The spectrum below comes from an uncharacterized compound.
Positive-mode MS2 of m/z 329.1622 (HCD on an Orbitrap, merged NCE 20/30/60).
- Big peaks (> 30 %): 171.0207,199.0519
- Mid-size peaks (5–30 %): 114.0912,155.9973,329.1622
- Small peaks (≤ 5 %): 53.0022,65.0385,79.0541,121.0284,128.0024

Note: [M+H]+ assumed; M = 329.1622 - 1.0073 = 328.1549 Da.
Formula: C16H25ClN2O3, -1.4 ppm, RDBE 5 (one of 21 candidates at 5 ppm).
Main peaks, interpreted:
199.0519 C10H12ClO2+, loss of C6H14N2O
171.0207 C8H8ClO2+, loss of C8H18N2O
155.9973 C7H5ClO2+, loss of C9H21N2O
121.0284 C7H5O2+, loss of C9H21ClN2O
114.0912 C6H12NO+, loss of C10H14ClNO2
The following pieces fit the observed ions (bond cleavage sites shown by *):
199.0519 *Cc1cc(Cl)c(OCC)c(OC)c1
155.9973 *Oc1c(Cl)cc(*)cc1OC
114.0912 *CCN1CCOCC1
Solution: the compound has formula C16H25ClN2O3 and SMILES CCOc1c(Cl)cc(CNCCN2CCOCC2)cc1OC.
